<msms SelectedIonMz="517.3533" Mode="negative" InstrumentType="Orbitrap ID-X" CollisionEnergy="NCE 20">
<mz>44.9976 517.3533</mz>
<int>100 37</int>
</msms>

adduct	[M+HCOO]-
candidate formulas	C28H50F2OS (+0.1 ppm), C30H48O4 (-0.3 ppm), C27H49FO5 (-2.8 ppm), C31H44N4 (-3.2 ppm), C18H46ClFN10O (+4.7 ppm); 18 CHNOPSFCl formulas within 5 ppm
formula	C30H48O4
class	Lipids and lipid-like molecules / Prenol lipids
smiles	C=C(C)C(O)C(O)CC(C)C1=C2CC(O)C3C4(C)CCC(=O)C(C)(C)C4CCC3(C)C2(C)CC1
name	Alisol G
reported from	Alisma plantago-aquatica
